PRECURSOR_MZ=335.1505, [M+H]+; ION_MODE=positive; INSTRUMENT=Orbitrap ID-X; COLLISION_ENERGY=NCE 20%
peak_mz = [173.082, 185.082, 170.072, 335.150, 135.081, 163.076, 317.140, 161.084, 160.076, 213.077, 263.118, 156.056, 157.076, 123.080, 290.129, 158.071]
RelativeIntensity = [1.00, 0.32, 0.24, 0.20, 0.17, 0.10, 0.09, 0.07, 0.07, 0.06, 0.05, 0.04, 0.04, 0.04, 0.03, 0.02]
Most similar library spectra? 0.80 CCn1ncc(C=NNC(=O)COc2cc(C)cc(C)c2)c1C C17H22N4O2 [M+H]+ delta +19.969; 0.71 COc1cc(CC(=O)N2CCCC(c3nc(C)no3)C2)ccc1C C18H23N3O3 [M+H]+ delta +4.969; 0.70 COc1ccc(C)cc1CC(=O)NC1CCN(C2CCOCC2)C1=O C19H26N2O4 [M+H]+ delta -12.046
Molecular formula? C19H18N4O2
Label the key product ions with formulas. 185.082 C10H9N4+, 173.082 C9H9N4+, 135.081 C9H11O+
Compound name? 2-(3,5-dimethylphenoxy)-N'-(2-quinoxalinylmethylene)acetohydrazide
SMILES: Cc1cc(C)cc(OCC(=O)NN=Cc2cnc3ccccc3n2)c1
